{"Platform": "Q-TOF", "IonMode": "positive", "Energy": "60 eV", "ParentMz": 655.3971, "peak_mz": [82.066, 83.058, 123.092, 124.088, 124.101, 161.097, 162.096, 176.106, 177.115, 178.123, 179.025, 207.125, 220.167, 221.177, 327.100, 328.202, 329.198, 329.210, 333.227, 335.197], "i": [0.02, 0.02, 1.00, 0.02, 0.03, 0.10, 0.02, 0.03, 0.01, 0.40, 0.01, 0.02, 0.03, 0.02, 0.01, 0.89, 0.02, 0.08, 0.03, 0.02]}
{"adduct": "[2M+H]+", "formula": "C19H25N3O2", "name": "2-(3,5-dimethyl-1H-pyrazol-4-yl)-1-[3-(2-methoxyphenyl)pyrrolidin-1-yl]propan-1-one", "smiles": "COc1ccccc1C1CCN(C(=O)C(C)c2c(C)n[nH]c2C)C1"}
